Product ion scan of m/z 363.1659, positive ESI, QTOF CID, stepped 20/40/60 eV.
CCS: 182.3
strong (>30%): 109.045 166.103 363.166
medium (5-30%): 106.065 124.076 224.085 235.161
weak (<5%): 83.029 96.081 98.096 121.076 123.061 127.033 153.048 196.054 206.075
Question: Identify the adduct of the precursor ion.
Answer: [M+H]+
Question: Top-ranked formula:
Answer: C18H23FN4OS
Question: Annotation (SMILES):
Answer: s1ccnc1NC(=O)C1CCCN1CCN(C)Cc1ccc(F)cc1
